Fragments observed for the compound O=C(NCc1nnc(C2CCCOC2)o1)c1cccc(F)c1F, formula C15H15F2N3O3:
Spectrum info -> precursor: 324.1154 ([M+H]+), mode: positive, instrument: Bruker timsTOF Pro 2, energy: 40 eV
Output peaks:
141.0150(100) (C7H3F2O+)
113.0201(9) (C6H3F2+)
137.0712(2) (C7H9N2O+)
